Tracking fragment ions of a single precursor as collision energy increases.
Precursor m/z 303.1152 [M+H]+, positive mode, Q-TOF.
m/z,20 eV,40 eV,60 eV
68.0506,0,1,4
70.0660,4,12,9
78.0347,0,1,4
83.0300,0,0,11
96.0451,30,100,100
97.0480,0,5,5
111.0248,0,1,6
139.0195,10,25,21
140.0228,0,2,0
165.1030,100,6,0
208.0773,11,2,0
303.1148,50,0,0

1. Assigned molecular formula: C16H15FN2O3
2. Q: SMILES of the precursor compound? O=C(c1ccc(F)cc1O)N1CCC(Oc2cccnc2)C1
